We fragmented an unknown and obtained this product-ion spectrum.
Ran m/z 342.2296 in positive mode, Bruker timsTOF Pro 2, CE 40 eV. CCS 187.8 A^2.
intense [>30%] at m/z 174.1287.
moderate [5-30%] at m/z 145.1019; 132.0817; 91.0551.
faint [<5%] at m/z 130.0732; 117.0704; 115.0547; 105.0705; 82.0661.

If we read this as [M+H]+, the neutral should be 342.2296 - 1.0073 = 341.2223 Da.
Got 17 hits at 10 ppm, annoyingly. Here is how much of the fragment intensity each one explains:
C16H28FN5O2 -1.1 ppm, 98%
C11H29ClFN9 +1.4 ppm, 73%
C19H27N5O +2.2 ppm, 99%
C17H32N3O2P -2.6 ppm, 97%
C16H31N5OS -7.6 ppm, 98%
Since C19H27N5O explains more fragment intensity than any rival, it was chosen (+2.2 ppm, RDBE 9).
Consistent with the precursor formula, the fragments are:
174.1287 C12H16N+, loss of C7H12N4O
145.1019 C11H13+, loss of C8H15N5O
132.0817 C9H10N+, loss of C10H18N4O
117.0704 C9H9+, loss of C10H19N5O
91.0551 C7H7+, loss of C12H21N5O
Bond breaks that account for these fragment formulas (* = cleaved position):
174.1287 *CN1CCC(C)(c2ccccc2)C1
145.1019 *CCC(C)(C*)c1ccccc1
This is 5-[(3-methyl-3-phenylpyrrolidin-1-yl)methyl]-1-[(oxan-4-yl)methyl]-1H-1,2,3,4-tetrazole (C19H27N5O): n1(CC2CCOCC2)nnnc1CN1CCC(C)(c2ccccc2)C1
